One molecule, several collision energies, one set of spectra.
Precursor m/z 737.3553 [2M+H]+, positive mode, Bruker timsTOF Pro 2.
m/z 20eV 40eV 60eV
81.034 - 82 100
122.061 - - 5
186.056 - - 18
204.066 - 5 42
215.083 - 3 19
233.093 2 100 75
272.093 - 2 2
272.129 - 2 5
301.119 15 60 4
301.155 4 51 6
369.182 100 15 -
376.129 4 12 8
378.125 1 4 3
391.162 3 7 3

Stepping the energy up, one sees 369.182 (C21H25N2O4+) lose its lead to 81.034 (C5H5O+).
- Key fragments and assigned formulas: 369.182 C21H25N2O4+, 301.155 C17H21N2O3+, 301.119 C16H17N2O4+, 233.093 C12H13N2O3+, 215.083 C12H11N2O2+, 204.066 C11H10NO3+, 186.056 C11H8NO2+, 81.034 C5H5O+
- Formula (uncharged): C21H24N2O4
- Suggested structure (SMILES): O=C(Nc1ccccc1OC1CCCC1)C1CC(=O)N(Cc2ccco2)C1
